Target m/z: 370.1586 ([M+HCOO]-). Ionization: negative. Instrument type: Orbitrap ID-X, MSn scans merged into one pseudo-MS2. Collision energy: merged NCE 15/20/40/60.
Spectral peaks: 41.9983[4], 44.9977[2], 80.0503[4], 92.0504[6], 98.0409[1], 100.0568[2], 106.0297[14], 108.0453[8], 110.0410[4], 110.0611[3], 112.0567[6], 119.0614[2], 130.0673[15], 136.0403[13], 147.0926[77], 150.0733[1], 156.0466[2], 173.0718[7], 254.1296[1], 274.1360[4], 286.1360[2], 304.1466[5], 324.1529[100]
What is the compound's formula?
C16H21F2N3O2
Detected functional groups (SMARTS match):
alcohol, urea, pyridine, piperidine
Output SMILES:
O=C(Nc1cnc2c(c1)CCCC2)N1CCC(F)(F)C(CO)C1
